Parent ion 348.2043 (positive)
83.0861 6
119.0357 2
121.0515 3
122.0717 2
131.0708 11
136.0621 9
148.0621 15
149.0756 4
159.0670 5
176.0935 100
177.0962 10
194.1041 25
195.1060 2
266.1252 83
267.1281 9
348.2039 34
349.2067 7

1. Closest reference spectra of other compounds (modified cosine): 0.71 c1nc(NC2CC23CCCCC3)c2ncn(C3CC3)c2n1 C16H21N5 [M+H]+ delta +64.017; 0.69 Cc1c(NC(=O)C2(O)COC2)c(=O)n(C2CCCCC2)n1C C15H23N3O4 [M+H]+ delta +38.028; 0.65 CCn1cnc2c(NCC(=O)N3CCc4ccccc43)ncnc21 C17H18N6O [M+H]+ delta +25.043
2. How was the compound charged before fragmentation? [M+H]+
3. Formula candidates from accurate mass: C15H22FN9 (-3.4 ppm), C17H25N5O3 (+3.7 ppm), C14H29ClF3N3O (+5.5 ppm), C12H26ClN9O (+6.2 ppm), C16H29NO7 (+7.5 ppm); 24 CHNOPSFCl formulas within 10 ppm
4. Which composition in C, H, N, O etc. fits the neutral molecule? C17H25N5O3
5. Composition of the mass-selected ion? C17H26N5O3+
6. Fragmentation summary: 266.1252 C11H16N5O3+; 194.1041 C8H12N5O+; 176.0935 C8H10N5+; 148.0621 C6H6N5+; 131.0708 C6H11O3+
7. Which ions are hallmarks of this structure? 136.0621 = protonated adenine
8. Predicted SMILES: CC(OC1CCCCC1)C(=O)OCCCn1cnc2c(N)ncnc21
9. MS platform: Bruker timsTOF Pro 2
10. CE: stepped 20/40/60 eV
11. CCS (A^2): 182.9
